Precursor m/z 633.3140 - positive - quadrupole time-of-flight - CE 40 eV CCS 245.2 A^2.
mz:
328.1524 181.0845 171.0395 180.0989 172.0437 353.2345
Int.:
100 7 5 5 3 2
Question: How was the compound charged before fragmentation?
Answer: [2M+Na]+
Question: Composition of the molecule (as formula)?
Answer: C17H23NO4
Question: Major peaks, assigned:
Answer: 328.1524 C17H23NNaO4+; 180.0989 C8H15NNaO2+
Question: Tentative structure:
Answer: CC(C)C1OCCC1C(=O)NC(C)(C(=O)O)c1ccccc1
